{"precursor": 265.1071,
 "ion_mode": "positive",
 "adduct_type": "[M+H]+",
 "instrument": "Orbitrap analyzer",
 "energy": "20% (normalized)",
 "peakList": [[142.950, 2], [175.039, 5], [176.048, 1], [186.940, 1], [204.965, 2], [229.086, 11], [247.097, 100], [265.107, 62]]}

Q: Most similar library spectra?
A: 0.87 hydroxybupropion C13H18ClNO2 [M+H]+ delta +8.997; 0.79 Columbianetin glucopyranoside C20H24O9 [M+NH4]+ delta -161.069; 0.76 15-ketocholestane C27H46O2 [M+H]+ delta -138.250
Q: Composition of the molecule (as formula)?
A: C14H16O5
Q: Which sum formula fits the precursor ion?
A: C14H17O5+
Q: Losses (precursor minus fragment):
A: H2O (water) to 247.097; H4O2 (two waters) to 229.086
Q: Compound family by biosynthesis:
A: Shikimates and Phenylpropanoids > Coumarins
Q: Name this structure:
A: (+)-Peusedanol
Q: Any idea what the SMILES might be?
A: CC(C)(O)C(O)Cc1cc2ccc(=O)oc2cc1O
